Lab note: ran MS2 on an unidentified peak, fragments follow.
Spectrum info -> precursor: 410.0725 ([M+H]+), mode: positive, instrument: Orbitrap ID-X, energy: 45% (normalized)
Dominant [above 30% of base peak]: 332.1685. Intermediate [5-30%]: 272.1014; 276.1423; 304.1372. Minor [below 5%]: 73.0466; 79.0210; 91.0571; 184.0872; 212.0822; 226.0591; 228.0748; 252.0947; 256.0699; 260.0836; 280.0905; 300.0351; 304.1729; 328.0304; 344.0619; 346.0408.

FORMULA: C14H15F3N3O6P
SMILES: FC(F)(F)c1cc2[nH]c(=O)c(=O)n(CP(=O)(O)O)c2cc1N1CCOCC1
NAME: Fanapanel
